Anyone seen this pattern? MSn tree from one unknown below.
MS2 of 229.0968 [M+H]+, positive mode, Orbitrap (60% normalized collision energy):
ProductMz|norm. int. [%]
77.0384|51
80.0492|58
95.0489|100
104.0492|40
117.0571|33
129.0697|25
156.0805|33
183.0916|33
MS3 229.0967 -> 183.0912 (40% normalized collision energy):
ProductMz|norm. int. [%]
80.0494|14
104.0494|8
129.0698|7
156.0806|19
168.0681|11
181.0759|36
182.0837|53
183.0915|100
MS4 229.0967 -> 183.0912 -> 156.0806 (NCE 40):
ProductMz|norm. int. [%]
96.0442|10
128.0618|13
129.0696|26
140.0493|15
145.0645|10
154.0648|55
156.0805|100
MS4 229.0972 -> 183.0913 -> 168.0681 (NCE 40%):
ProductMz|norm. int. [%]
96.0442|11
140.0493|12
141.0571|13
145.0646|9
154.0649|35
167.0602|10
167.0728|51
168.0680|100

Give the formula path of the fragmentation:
C13H13N2O2+ -(CH2O2)-> C12H11N2+ -(CHN)-> C11H10N+
C13H13N2O2+ -(CH2O2)-> C12H11N2+ -(CH3)-> C11H8N2+
Question: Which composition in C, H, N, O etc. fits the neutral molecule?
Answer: C13H12N2O2
Question: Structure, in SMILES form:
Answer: O=C(O)C1CC1c1cnn(-c2ccccc2)c1
